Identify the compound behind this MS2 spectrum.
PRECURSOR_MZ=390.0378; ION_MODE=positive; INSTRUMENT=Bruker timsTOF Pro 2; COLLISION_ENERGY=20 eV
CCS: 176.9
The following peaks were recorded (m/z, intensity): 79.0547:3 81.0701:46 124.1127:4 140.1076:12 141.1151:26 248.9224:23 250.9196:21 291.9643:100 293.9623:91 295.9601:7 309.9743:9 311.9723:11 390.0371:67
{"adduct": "[M+H]+", "neutral_mass": "389.0296", "precursor_ion": "C15H21BrNO4S+", "fragments": "309.9743 C9H13BrNO4S+, 291.9643 C9H11BrNO3S+, 248.9224 C7H6BrO3S+, 141.1151 C8H15NO+, 140.1076 C8H14NO+, 124.1127 C8H14N+, 81.0701 C6H9+, 79.0547 C6H7+", "formula": "C15H20BrNO4S", "rdbe": "6", "groups": "methoxy, sulfonamide, benzene ring, morpholine, aryl bromide", "smiles": "c1c(S(=O)(=O)N2CCOC3CCCCC32)ccc(OC)c1Br"}
